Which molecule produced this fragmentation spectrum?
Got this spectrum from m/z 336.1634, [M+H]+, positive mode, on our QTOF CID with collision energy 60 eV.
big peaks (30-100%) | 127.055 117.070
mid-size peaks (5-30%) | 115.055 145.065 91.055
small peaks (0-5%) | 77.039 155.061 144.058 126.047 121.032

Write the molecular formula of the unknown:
C18H25NO3S
Give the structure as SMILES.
CC(C)c1ccc(C2CC2C(=O)N2CCCS(=O)(=O)CC2)cc1
